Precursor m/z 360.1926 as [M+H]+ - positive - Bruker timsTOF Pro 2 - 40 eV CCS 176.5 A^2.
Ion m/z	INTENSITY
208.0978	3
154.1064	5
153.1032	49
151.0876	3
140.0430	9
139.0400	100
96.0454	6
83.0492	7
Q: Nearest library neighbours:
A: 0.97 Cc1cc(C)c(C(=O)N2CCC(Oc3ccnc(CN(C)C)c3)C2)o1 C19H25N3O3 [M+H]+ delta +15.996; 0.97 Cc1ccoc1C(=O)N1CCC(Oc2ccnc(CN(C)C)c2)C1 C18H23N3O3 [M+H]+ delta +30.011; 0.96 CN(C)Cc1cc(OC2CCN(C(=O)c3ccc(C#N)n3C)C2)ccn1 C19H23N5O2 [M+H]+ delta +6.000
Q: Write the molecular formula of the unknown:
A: C19H25N3O4
Q: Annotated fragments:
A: 153.1032 C8H13N2O+, 139.0400 C7H7O3+, 83.0492 C5H7O+
Q: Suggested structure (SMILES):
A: Cc1cc(CO)oc1C(=O)N1CCC(Oc2ccnc(CN(C)C)c2)C1
